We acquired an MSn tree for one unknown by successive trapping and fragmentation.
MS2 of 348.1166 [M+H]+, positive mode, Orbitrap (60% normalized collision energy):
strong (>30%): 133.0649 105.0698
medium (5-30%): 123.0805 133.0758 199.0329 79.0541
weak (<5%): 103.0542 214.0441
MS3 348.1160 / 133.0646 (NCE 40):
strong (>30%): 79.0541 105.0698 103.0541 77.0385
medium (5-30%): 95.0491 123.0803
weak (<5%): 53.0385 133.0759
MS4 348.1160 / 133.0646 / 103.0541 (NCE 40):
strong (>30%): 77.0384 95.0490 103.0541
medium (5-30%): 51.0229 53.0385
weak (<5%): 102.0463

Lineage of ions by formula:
C20H18N3OS+, minus C11H9N3S gives C9H9O+, minus CH2O gives C8H7+
Molecular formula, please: C20H17N3OS. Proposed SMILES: c1c(C(=O)Nc2cccc(-c3cn4ccsc4n3)c2)ccc(C)c1C.
